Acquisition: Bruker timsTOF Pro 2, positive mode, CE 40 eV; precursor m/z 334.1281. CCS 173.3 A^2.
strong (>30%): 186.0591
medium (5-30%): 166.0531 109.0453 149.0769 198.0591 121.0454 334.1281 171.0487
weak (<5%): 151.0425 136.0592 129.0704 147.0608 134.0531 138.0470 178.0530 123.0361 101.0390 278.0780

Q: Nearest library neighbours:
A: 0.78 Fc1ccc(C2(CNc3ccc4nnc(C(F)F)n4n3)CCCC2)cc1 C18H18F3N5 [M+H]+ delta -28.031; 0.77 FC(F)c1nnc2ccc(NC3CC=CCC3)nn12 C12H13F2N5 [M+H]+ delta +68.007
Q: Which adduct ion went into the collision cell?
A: [M+H]+
Q: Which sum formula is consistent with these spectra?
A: C16H14F3N5
Q: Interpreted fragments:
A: 186.0591 C6H6F2N5+, 166.0531 C6H5FN5+, 109.0453 C7H6F+
Q: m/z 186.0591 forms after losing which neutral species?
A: C10H9F
Q: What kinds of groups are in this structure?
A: benzene ring, aryl fluoride
Q: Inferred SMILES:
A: FC(F)c1nnc2ccc(NCC3(c4cccc(F)c4)CC3)nn12
